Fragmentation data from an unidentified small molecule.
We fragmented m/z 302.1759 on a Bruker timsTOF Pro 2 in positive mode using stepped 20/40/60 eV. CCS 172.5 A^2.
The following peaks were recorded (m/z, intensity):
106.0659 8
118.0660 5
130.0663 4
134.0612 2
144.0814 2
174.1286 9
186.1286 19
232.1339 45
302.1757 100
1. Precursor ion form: [M+H]+
2. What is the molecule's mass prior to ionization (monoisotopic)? 301.1678
3. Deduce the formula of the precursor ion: C18H24NO3+
4. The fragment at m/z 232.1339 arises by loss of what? C4H6O
5. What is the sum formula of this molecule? C18H23NO3
6. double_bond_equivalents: 8
7. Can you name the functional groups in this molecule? amide; benzene ring
8. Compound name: 1-{1',2'-dihydrospiro[cyclopentane-1,3'-indol]-1'-yl}-2-(oxolan-3-yloxy)ethan-1-one
9. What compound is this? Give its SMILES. O=C(COC1CCOC1)N1CC2(CCCC2)c2ccccc21
